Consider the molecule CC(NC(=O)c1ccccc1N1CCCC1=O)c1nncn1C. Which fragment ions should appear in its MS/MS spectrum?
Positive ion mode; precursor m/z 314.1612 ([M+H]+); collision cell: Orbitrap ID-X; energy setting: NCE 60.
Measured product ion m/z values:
Mz: 104.0494 | RelativeIntensity: 2 | ann: C7H6N+
Mz: 115.0542 | RelativeIntensity: 3 | ann: C9H7+
Mz: 117.0573 | RelativeIntensity: 7 | ann: C8H7N+
Mz: 130.0652 | RelativeIntensity: 4 | ann: C9H8N+
Mz: 132.0443 | RelativeIntensity: 3 | ann: C8H6NO+
Mz: 132.0807 | RelativeIntensity: 65 | ann: C9H10N+
Mz: 142.0652 | RelativeIntensity: 3 | ann: C10H8N+
Mz: 160.0756 | RelativeIntensity: 100 | ann: C10H10NO+
Mz: 170.0601 | RelativeIntensity: 2 | ann: C11H8NO+
Mz: 187.0867 | RelativeIntensity: 5 | ann: C11H11N2O+
Mz: 188.0706 | RelativeIntensity: 45 | ann: C11H10NO2+
